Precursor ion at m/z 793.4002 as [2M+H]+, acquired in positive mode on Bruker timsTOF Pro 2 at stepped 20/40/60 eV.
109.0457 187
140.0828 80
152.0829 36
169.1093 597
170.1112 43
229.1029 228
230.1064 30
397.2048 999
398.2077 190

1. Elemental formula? C22H25FN4O2
2. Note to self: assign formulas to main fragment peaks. 229.1029 C15H14FO+
3. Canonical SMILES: c1cc(COc2ccc(C(C)NCc3nnc4n3CCOCC4)cc2)ccc1F
